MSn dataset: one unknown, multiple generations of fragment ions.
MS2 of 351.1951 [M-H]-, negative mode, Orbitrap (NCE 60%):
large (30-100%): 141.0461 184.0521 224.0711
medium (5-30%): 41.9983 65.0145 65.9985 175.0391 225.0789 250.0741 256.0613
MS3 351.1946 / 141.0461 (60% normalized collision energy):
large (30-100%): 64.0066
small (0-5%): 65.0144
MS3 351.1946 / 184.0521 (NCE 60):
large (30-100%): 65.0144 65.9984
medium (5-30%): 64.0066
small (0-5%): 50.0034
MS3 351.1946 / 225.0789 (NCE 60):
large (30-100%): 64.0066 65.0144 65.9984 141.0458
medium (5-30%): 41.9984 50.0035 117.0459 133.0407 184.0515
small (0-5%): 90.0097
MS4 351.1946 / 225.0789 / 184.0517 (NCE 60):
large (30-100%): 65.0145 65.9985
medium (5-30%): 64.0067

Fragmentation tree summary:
C19H23N6O-, minus C7H14N2 gives C12H9N4O-, minus C2H3N gives C10H6N3O-
FORMULA: C19H24N6O
SMILES: CCN1CCN(Cc2nc3c(cnn3-c3ccccc3)c(=O)[nH]2)CC1C
